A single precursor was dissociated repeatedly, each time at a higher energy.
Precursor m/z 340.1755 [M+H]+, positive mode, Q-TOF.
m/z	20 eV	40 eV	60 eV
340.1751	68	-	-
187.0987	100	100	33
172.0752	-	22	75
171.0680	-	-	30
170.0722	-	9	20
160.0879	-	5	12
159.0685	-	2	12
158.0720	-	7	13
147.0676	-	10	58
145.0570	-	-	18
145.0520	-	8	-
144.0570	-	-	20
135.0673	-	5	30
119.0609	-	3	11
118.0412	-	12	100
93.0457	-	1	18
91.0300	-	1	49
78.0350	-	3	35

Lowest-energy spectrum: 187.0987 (C10H11N4+) on top. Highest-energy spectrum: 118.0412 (C6H4N3+) on top.
FRAGMENTS: 187.0987 C10H11N4+, 172.0752 C9H8N4+, 171.0680 C9H7N4+, 170.0722 C10H8N3+, 160.0879 C9H10N3+, 159.0685 C8H7N4+, 158.0720 C9H8N3+, 147.0676 C7H7N4+
FORMULA: C16H20F3N5
SMILES: Cc1cc(C#N)nc(NC2CC(N3CCC(C(F)(F)F)CC3)C2)n1
